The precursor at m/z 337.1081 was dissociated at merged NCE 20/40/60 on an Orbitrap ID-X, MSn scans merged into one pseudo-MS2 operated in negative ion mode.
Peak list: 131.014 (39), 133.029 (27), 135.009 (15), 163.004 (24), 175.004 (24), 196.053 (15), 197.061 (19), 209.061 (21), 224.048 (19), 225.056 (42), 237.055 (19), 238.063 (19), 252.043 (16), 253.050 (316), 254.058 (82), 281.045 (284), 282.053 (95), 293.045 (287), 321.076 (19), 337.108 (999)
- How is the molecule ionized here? [M-H]-
- Based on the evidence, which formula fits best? C20H18O5
- Compound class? Isoflavonoids
- What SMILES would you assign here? CC(C)=CCc1c(O)cc2occ(-c3ccc(O)cc3)c(=O)c2c1O
- Library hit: Wighteone
- From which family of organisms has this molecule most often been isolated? Fabaceae
